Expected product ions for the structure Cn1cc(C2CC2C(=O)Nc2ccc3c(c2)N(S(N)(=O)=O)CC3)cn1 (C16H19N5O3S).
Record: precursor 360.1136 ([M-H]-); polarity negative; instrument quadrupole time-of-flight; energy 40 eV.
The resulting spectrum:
281.140 = 49 = C16H17N4O-
279.125 = 18 = C16H15N4O-
133.075 = 6
77.965 = 100 = NO2S-
Collision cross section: 258.2
